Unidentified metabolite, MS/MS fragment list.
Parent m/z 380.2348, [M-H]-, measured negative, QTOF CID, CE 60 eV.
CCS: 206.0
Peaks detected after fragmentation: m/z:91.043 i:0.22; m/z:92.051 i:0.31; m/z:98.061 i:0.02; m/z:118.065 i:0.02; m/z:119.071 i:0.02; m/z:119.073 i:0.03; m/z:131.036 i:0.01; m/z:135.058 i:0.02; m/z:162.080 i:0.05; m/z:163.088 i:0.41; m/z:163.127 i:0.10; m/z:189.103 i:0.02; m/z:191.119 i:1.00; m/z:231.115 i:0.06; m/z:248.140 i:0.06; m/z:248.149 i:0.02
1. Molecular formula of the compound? C23H31N3O2
2. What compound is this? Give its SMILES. CCN(CC)C(=O)c1cccc(NC(=O)CNC(C)c2cc(C)ccc2C)c1
